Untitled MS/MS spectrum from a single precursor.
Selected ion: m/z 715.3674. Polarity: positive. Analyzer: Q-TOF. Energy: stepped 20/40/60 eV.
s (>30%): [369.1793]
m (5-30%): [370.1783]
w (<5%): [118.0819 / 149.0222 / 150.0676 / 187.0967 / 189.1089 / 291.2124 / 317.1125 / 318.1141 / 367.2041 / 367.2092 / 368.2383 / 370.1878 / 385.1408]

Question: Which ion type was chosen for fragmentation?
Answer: [2M+Na]+
Question: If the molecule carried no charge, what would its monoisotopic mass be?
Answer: 346.1893
Question: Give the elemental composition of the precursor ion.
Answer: C38H52N4NaO8+
Question: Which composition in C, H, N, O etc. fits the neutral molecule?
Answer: C19H26N2O4
Question: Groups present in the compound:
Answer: amide; lactam; methoxy; benzene ring
Question: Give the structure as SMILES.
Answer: COc1ccc(C2(CNC(=O)C3CCC(=O)NC3)CCOCC2)cc1
